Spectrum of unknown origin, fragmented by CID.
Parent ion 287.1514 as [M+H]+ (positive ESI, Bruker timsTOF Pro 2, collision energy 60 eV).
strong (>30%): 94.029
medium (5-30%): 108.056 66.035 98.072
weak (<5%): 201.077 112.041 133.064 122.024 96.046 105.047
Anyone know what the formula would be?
C15H18N4O2
Structure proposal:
Cc1cc(NC(=O)c2cccc(=O)[nH]2)nn1C(C)C1CC1
Compound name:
N-[1-(1-cyclopropylethyl)-5-methyl-1H-pyrazol-3-yl]-6-oxo-1,6-dihydropyridine-2-carboxamide
